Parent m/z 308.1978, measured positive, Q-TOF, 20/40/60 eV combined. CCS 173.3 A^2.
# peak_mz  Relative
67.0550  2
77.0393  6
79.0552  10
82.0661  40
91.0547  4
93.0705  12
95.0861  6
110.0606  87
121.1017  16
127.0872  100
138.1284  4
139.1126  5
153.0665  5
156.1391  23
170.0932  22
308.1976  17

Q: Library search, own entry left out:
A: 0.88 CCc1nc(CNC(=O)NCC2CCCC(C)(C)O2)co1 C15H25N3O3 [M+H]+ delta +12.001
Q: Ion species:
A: [M+H]+
Q: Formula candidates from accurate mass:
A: C13H26FN3O4 (-0.7 ppm), C9H25N9OS (+0.8 ppm), C16H25N3O3 (+3.0 ppm), C14H27F2N3S (+3.7 ppm), C10H26N7O2P (+6.4 ppm); 14 CHNOPSFCl formulas within 10 ppm
Q: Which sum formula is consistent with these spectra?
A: C16H25N3O3
Q: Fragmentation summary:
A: 170.0932 C7H12N3O2+, 156.1391 C9H18NO+, 127.0872 C6H11N2O+, 121.1017 C9H13+, 110.0606 C6H8NO+, 93.0705 C7H9+, 82.0661 C5H8N+, 79.0552 C6H7+
Q: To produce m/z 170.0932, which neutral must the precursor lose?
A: C9H14O
Q: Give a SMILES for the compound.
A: CCc1nc(CNC(=O)NC2CCOC23CCCCC3)co1
Q: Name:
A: 3-[(2-ethyl-1,3-oxazol-4-yl)methyl]-1-{1-oxaspiro[4.5]decan-4-yl}urea
